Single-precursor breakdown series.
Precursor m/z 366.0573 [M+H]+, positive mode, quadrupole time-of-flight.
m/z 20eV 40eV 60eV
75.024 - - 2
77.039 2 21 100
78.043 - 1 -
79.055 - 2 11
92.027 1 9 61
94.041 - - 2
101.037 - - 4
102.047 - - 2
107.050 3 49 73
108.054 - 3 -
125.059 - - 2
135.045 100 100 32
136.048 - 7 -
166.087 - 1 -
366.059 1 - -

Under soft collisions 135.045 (C8H7O2+) leads; under hard collisions 77.039 (C6H5+) leads.
Main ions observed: 135.045 C8H7O2+, 107.050 C7H7O+, 79.055 C6H7+, 77.039 C6H5+. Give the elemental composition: C17H16ClNO4S. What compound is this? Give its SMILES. COc1cccc(C(=O)N(C)C2CS(=O)(=O)c3ccc(Cl)cc32)c1.
